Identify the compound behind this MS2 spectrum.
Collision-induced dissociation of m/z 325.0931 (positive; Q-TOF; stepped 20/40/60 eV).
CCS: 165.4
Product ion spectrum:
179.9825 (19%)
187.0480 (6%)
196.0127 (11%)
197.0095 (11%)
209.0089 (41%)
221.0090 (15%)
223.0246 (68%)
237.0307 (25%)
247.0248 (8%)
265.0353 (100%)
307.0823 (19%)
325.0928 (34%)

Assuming [M+H]+, what neutral mass results? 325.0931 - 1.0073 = 324.0858 Da.
We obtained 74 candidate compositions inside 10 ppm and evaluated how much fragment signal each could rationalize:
C13H16ClF3N2O2 +1.8 ppm, 98%
C10H13N8O3P +3.1 ppm, 97%
C14H17N2O5P -5.2 ppm, 100%
Explained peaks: C13H16ClF3N2O2 ties C14H17N2O5P. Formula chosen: C13H16ClF3N2O2 (+1.8 ppm, RDBE 5).
Which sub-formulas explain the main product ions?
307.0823 C13H15ClF3N2O+, loss of water (H2O)
265.0353 C10H9ClF3N2O+, loss of C3H8O
223.0246 C8H7ClF3N2+, loss of C5H10O2
221.0090 C8H5ClF3N2+, loss of C5H12O2
209.0089 C7H5ClF3N2+, loss of C6H12O2
197.0095 C6H5ClF3N2+, loss of C7H12O2
179.9825 C6H2ClF3N+, loss of C7H15NO2
Substructures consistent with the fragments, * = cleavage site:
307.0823 *C(C)CC1COCCN1c1ncc(C(F)(F)F)cc1Cl
265.0353 *C1COCCN1c1ncc(C(F)(F)F)cc1Cl
223.0246 *CCN(*)c1ncc(C(F)(F)F)cc1Cl
221.0090 *CCN(*)c1ncc(C(F)(F)F)cc1Cl
The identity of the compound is CC(O)CC1COCCN1c1ncc(C(F)(F)F)cc1Cl, formula C13H16ClF3N2O2.
Some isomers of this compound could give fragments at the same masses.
